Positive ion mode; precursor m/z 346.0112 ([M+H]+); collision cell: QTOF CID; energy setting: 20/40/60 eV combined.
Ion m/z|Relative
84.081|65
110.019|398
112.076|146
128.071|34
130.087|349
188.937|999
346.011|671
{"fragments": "188.937 C6H6BrS+; 130.087 C6H12NO2+; 112.076 C6H10NO+; 110.019 C6H6S+; 84.081 C5H10N+", "diagnostic_ions": "84.081 = tetrahydropyridinium (piperidine type)", "formula": "C13H16BrNO3S", "groups": "carboxylic acid, amide, piperidine, thiophene, aryl bromide", "smiles": "CC(C(=O)N1CCC(C(=O)O)CC1)c1ccc(Br)s1"}
